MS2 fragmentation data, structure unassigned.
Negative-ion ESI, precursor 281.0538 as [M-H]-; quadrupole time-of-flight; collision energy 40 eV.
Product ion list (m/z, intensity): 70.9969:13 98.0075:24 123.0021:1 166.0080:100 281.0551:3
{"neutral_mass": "282.0609", "precursor_ion": "C11H13N4OS2-", "fragments": "166.0080 C6H4N3OS-; 98.0075 C4H4NS-", "formula": "C11H14N4OS2", "rdbe": "7", "smiles": "Cc1ncsc1C(=O)Nc1nnc(C(C)(C)C)s1"}
